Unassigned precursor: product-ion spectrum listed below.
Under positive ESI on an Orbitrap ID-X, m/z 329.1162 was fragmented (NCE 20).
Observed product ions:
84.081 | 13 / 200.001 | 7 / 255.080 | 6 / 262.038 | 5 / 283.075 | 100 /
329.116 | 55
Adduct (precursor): [M+H]+. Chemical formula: C14H20N2O5S. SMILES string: CCOC(=O)Cn1cc(S(=O)(=O)N2CCCCC2)ccc1=O. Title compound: ETHYL 2-[2-OXO-5-(PIPERIDINE-1-SULFONYL)-1,2-DIHYDROPYRIDIN-1-YL]ACETATE.
